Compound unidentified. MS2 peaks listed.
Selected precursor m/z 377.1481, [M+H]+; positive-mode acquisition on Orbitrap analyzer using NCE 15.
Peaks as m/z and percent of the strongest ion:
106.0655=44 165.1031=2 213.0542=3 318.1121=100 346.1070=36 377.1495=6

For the [M+H]+ case the neutral comes to 377.1481 - 1.0073 = 376.1408 Da.
Formula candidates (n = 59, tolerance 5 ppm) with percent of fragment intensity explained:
C16H25ClN2O6 +1.9 ppm, 100%
C20H19F3N2O2 +2.6 ppm, 100%
C18H16N8O2 +3.2 ppm, 100%
Coverage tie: C20H19F3N2O2 and C18H16N8O2. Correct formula C20H19F3N2O2, mass error +2.6 ppm, RDBE 11.
Fragment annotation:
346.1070 C19H15F3NO2+, loss of methylamine (CH5N)
318.1121 C18H15F3NO+, loss of C2H5NO
213.0542 C11H8F3O+, loss of C9H12N2O
106.0655 C7H8N+, loss of C13H12F3NO2
Solution: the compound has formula C20H19F3N2O2 and SMILES CNC(=O)C(NC(=O)C1CC1c1ccc(C(F)(F)F)cc1)c1ccccc1.
